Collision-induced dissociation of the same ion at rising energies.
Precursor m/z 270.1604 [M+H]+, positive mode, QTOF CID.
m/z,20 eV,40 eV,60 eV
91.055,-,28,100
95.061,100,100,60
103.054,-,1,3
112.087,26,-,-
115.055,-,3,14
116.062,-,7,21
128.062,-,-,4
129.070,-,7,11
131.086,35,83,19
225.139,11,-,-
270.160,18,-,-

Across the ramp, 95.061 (C5H7N2+) is the base peak at the low end and 91.055 (C7H7+) at the high end.
{"formula": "C16H19N3O", "smiles": "Cn1ccc(CNC(=O)C2CCc3ccccc3C2)n1"}
